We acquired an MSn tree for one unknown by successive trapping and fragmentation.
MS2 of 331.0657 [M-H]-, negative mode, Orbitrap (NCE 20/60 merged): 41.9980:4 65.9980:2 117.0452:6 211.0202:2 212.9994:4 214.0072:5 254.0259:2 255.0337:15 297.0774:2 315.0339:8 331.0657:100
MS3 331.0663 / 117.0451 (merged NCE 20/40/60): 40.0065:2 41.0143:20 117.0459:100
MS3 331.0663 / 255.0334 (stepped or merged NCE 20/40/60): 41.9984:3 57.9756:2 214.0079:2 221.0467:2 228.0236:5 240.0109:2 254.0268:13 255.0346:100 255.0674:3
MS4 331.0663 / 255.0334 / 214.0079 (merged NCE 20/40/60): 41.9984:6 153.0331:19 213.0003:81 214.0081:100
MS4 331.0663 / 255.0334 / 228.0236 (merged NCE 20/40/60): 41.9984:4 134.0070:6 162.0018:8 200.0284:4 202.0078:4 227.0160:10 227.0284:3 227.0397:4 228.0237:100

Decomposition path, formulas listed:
C18H11N4OS-, minus C6H4 gives C12H7N4OS-, minus C2H3N gives C10H4N3OS-
C18H11N4OS-, minus C6H4 gives C12H7N4OS-, minus CHN gives C11H6N3OS-
Formula: C18H12N4OS
Name: 3-methyl-6-oxo-1-phenyl-4-(2-thienyl)-6,7-dihydro-1H-pyrazolo[3,4-b]pyridine-5-carbonitrile
Smiles: Cc1nn(-c2ccccc2)c2[nH]c(=O)c(C#N)c(-c3cccs3)c12
